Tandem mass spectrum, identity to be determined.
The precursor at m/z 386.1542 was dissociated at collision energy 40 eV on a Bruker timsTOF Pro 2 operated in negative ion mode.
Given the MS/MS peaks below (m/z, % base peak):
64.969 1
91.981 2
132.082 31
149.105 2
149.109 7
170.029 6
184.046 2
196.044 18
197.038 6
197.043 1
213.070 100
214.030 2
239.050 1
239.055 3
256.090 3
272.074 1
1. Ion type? [M-H]-
2. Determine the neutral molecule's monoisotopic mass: 387.1617
3. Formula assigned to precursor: C20H24N3O3S-
4. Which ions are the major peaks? 213.070 C9H13N2O2S-; 196.044 C9H10NO2S-; 132.082 C9H10N-
5. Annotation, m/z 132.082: C9H10N-
6. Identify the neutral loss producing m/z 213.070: C11H11NO
7. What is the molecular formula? C20H25N3O3S
8. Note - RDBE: 10
9. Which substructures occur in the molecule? sulfonamide, urea, benzene ring
10. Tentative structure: CNS(=O)(=O)c1ccc(C(C)NC(=O)NC2(C)Cc3ccccc3C2)cc1
11. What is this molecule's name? 3-(2-methyl-2,3-dihydro-1H-inden-2-yl)-1-{1-[4-(methylsulfamoyl)phenyl]ethyl}urea
